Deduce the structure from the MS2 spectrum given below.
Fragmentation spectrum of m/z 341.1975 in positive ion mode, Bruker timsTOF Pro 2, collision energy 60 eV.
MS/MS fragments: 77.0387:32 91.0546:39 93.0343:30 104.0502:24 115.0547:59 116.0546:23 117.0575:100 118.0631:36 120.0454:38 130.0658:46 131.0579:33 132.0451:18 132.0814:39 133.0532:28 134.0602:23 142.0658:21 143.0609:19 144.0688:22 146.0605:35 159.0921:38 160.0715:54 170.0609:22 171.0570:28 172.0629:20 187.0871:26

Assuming [M+H]+, what neutral mass results? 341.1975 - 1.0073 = 340.1902 Da.
Tolerance 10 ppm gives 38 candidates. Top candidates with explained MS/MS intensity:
C19H24N4O2 +0.9 ppm, 87%
C16H25FN4O3 -2.5 ppm, 85%
C14H25ClN8 +3.4 ppm, 79%
C17H29N2O3P -4.0 ppm, 78%
C12H21FN10O +5.4 ppm, 84%
Fragment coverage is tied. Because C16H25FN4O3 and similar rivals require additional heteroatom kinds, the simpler C19H24N4O2 is chosen (+0.9 ppm; RDBE 10).
Fragments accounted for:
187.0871 C11H11N2O+, loss of C8H14N2O
171.0570 C10H7N2O+, loss of C9H18N2O
159.0921 C10H11N2+, loss of C9H14N2O2
134.0602 C8H8NO+, loss of C11H17N3O
120.0454 C7H6NO+, loss of C12H19N3O
104.0502 C7H6N+, loss of C12H19N3O2
93.0343 C6H5O+, loss of C13H20N4O
91.0546 C7H7+, loss of C12H18N4O2
77.0387 C6H5+, loss of C13H20N4O2; phenyl
Assign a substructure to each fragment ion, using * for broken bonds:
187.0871 *Cc1ccnn1-c1ccccc1OC
171.0570 *c1ccnn1-c1ccccc1OC
159.0921 *Cc1ccnn1-c1ccccc1*
93.0343 *Oc1ccccc1*
With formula C19H24N4O2, the structure that explains the spectrum is COc1ccccc1-n1nccc1CNCC1CC(=O)N(C2CC2)C1.
